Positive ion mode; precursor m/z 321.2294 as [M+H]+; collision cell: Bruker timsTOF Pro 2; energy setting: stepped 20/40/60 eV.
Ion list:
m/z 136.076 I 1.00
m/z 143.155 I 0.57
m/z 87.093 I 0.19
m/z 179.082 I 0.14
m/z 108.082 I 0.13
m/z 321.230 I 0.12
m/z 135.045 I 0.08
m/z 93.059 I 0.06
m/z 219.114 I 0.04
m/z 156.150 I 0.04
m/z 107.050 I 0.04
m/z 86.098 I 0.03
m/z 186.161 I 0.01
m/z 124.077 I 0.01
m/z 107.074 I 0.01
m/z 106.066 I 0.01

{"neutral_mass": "320.2212", "precursor_ion": "C17H29N4O2+", "fragments": "179.082 C9H11N2O2+, 143.155 C8H19N2+, 136.076 C8H10NO+, 108.082 C7H10N+, 87.093 C4H11N2+", "formula": "C17H28N4O2", "rdbe": "6", "groups": "tertiary amine; urea; pyridine; piperazine", "smiles": "CC(C)(C)N1CCN(C(=O)NCc2c(C)cc(C)[nH]c2=O)CC1"}
